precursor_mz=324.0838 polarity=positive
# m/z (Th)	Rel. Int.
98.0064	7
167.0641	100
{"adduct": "[M+H]+", "formula": "C14H17N3O2S2", "smiles": "CCOC(=O)c1csc(C2CCCN2Cc2cncs2)n1", "instrument": "Bruker timsTOF Pro 2", "collision_energy": "20 eV", "ccs": "174.5"}
